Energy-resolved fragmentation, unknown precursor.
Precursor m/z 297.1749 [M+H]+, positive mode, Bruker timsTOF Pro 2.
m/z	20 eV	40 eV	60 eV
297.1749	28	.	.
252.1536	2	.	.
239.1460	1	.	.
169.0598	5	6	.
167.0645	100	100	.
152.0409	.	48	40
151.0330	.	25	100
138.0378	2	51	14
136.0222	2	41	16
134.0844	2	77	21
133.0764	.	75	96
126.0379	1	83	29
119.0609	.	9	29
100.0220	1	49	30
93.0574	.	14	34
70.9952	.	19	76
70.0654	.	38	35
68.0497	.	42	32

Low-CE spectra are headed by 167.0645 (C8H11N2S+); high-CE spectra are headed by 151.0330 (C7H7N2S+).
Which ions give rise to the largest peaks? 167.0645 C8H11N2S+, 152.0409 C7H8N2S+, 151.0330 C7H7N2S+, 138.0378 C7H8NS+, 136.0222 C7H6NS+, 100.0220 C4H6NS+, 93.0574 C6H7N+, 70.0654 C4H8N+
Which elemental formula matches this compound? C14H24N4OS
Annotation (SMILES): CC(C)CN(CC(N)=O)Cc1csc(N(C)C2CC2)n1
